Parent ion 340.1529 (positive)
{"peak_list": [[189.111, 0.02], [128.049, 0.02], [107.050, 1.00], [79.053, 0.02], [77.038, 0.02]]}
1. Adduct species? [M+Na]+
2. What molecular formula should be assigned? C18H23NO4
3. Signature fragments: 107.050 = hydroxybenzyl, 77.038 = phenyl
4. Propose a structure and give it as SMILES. O=C(O)C1(C(=O)NCc2ccc(OC3CCCCC3)cc2)CC1
5. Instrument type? Bruker timsTOF Pro 2
6. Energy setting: 40 eV
7. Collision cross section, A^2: 186.0
